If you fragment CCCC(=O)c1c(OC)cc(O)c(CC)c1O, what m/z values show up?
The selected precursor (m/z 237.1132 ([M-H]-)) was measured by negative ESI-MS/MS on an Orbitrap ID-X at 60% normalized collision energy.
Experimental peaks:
93.0344, 8
109.0293, 15
137.0242, 93
163.0035, 33
165.0191, 15
179.0710, 10
189.0553, 17
207.0655, 100
